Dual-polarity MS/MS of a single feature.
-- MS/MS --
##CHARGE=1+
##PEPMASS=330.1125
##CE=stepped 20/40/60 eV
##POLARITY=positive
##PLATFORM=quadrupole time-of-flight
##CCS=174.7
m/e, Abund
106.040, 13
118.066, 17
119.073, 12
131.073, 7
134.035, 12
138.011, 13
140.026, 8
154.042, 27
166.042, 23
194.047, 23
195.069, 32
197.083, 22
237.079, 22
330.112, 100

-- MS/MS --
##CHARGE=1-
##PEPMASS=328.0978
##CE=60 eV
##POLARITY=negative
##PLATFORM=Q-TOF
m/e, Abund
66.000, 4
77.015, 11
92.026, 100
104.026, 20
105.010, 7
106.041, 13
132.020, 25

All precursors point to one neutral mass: 329.1052 from 330.1125 as [M+H]+, 329.1051 from 328.0978 as [M-H]-.
{"formula": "C16H16ClN5O", "fragments": "from the [M-H]- precursor, 132.020 C6H2N3O-, 106.041 C5H4N3-, 104.026 C5H2N3-, 92.026 C4H2N3-, 77.015 C4HN2-", "smiles": "N#Cc1nccn1CC(=O)N1CCN(c2cccc(Cl)c2)CC1"}
